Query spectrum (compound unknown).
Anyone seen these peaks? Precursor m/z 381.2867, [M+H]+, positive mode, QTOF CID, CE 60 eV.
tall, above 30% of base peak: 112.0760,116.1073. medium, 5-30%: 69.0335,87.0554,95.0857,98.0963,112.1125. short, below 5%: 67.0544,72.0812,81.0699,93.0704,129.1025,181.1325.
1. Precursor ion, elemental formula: C20H37N4O3+
2. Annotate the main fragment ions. 116.1073 C6H14NO+; 112.0760 C6H10NO+; 95.0857 C7H11+
3. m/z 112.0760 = C6H10NO+
4. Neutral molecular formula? C20H36N4O3
5. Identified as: N-{2-[({[1-(2,2-dimethylmorpholin-4-yl)cyclohexyl]methyl}carbamoyl)amino]ethyl}cyclopropanecarboxamide
6. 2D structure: CC1(C)CN(C2(CNC(=O)NCCNC(=O)C3CC3)CCCCC2)CCO1
